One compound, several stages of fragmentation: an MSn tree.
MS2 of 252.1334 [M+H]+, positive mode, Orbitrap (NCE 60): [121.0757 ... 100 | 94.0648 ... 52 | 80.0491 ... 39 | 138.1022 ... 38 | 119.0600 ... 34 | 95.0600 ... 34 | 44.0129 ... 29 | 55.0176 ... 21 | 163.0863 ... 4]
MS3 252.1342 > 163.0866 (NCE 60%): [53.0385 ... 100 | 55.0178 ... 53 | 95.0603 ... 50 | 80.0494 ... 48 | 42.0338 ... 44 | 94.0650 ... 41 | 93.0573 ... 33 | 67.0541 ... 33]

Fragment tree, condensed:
C12H18N3O3+ -(C3H7NO2)-> C9H11N2O+
1. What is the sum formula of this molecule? C12H17N3O3
2. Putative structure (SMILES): c1nn(C)cc1C1C(C(=O)O)CCC(=O)N1CC
